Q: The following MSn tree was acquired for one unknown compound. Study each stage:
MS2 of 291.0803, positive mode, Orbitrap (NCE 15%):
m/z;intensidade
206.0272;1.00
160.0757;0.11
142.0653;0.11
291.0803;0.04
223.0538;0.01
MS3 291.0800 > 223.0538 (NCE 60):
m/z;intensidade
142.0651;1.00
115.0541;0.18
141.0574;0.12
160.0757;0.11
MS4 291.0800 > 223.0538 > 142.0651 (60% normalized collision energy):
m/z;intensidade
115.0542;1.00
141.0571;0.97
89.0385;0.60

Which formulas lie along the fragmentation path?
C14H15N2O3S+ -(C4H4O)-> C10H11N2O2S+ -(H3NO2S)-> C10H8N+
adduct	[M+H]+
formula	C14H14N2O3S
smiles	O=C(NS(=O)(=O)Cc1cccc2cccnc12)C1CC1
